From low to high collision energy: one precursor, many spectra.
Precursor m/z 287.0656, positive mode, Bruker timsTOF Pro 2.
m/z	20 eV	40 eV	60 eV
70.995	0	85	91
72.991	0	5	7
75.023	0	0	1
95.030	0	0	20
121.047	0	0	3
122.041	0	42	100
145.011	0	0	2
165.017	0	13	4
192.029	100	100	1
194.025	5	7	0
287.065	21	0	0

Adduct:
[M+H]+
Chemical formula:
C15H11FN2OS
Name:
2-{[2-(4-fluorophenyl)-1,3-thiazol-4-yl]methoxy}pyridine
Elucidated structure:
Fc1ccc(-c2nc(COc3ccccn3)cs2)cc1
